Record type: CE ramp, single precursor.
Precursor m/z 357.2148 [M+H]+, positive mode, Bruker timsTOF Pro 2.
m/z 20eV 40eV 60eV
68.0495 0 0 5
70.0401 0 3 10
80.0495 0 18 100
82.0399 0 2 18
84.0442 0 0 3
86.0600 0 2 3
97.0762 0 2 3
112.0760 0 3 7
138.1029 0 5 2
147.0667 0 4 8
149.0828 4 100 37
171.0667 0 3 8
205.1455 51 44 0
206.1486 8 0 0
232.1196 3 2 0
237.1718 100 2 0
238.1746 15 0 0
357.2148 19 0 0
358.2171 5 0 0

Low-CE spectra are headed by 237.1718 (C12H21N4O+); high-CE spectra are headed by 80.0495 (C5H6N+).
{"formula": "C17H24N8O", "smiles": "n1cnn(CC(C)C)c1CN1CC(OC)CC1c1nnc2cnccn12"}
